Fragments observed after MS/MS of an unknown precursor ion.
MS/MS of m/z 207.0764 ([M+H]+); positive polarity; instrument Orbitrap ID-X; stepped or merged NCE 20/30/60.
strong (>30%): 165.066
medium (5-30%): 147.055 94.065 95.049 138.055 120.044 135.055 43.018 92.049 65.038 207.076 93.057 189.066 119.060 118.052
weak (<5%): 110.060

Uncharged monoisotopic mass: 206.0691. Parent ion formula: C10H11N2O3+. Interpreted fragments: 165.066 C8H9N2O2+; 147.055 C8H7N2O+; 94.065 C6H8N+. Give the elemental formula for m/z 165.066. C8H9N2O2+. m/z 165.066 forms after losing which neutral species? C2H2O. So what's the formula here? C10H10N2O3. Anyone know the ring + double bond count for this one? 7. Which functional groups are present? carboxylic acid; lactam; aniline nitrogen; benzene ring. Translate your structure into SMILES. O=C(O)c1ccc2c(c1)NC(=O)CCN2. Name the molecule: 4-oxo-2,3,4,5-tetrahydro-1H-1,5-benzodiazepine-7-carboxylic acid.
